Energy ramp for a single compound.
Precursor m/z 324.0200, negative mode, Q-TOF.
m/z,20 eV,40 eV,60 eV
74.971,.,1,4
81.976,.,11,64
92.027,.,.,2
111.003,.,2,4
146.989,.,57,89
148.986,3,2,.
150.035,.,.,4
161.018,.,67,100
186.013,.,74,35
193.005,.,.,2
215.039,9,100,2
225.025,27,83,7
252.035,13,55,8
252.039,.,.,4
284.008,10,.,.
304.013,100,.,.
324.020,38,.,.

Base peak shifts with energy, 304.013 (C12H7FN5S2-) first, then 161.018 (C8H5N2S-) at the top of the ramp.
- Adduct: [M-H]-
- Proposed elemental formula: C12H9F2N5S2
- Canonical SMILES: FC(F)c1nnc(NCc2csc(-c3ccccn3)n2)s1
